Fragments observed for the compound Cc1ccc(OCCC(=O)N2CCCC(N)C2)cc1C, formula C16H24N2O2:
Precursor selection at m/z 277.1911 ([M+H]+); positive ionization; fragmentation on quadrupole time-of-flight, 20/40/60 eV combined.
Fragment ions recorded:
mz,intensity
77.039,7
84.081,100
95.061,3
101.108,4
103.054,7
105.070,21
107.085,7
133.075,3
135.081,12
138.093,11
155.118,30
177.091,5
260.165,84
277.191,92
